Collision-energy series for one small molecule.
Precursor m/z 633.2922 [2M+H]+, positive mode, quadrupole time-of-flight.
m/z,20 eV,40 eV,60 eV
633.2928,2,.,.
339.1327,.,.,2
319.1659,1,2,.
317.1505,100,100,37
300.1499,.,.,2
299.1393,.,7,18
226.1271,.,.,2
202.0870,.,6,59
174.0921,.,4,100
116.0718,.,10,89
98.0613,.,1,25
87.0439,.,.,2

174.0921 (C11H12NO+) becomes the base peak at high energy, while 317.1505 (C17H21N2O4+) holds that role at low energy.
Q: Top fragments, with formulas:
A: 317.1505 C17H21N2O4+; 299.1393 C17H19N2O3+; 202.0870 C12H12NO2+; 174.0921 C11H12NO+; 116.0718 C5H10NO2+; 98.0613 C5H8NO+
Q: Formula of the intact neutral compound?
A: C17H20N2O4
Q: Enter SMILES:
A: O=C(O)C1CCN(C(=O)Cc2ccc(N3CCCC3=O)cc2)C1
Q: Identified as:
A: 1-{2-[4-(2-oxopyrrolidin-1-yl)phenyl]acetyl}pyrrolidine-3-carboxylic acid
